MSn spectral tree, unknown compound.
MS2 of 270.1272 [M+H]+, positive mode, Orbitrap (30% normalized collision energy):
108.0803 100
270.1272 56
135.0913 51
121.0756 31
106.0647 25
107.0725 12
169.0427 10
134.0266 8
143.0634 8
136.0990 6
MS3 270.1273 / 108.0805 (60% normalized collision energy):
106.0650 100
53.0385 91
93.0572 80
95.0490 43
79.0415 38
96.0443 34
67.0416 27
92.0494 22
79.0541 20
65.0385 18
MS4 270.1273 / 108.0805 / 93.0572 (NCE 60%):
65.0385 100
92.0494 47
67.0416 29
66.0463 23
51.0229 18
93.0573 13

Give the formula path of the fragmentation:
C12H20N3O2S+, minus C5H10N2O2S gives C7H10N+, minus CH3 gives C6H7N+
1. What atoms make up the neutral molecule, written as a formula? C12H19N3O2S
2. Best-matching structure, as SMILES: CC(c1cccnc1)N(C)S(=O)(=O)N1CCCC1
